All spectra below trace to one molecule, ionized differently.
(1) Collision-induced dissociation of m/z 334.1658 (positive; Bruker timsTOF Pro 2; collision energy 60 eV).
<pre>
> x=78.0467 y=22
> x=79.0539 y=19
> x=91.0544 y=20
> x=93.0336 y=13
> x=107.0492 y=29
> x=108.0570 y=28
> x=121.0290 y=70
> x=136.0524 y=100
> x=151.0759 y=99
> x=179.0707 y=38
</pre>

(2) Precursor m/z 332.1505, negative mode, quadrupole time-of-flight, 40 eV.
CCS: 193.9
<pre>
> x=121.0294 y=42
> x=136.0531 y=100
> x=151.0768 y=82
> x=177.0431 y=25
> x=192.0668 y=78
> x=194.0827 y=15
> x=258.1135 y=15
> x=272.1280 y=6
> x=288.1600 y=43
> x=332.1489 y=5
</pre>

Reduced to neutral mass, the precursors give 333.1585 from 334.1658 as [M+H]+; 333.1578 from 332.1505 as [M-H]-.
FORMULA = C18H23NO5
FRAGMENTS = from the [M-H]- precursor, 288.1600 C17H22NO3-, 192.0668 C10H10NO3-, 151.0768 C9H11O2-, 136.0531 C8H8O2-, 121.0294 C7H5O2-
SMILES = COc1cc(C)c(C(=O)N2CC3CCCC3(C(=O)O)C2)cc1OC
